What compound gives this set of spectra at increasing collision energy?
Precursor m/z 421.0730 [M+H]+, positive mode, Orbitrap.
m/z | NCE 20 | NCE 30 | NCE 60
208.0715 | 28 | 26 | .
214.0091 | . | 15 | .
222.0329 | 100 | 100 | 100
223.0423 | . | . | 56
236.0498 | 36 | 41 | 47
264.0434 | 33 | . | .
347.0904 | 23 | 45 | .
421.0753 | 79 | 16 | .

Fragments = 264.0434 C11H10N3O3S+, 222.0329 C9H8N3O2S+, 214.0091 C9H9ClNOS+
Formula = C18H17ClN4O4S
Smiles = COc1ccc(Cl)cc1NC(=O)CSc1ccnc2c1c(=O)n(C)c(=O)n2C
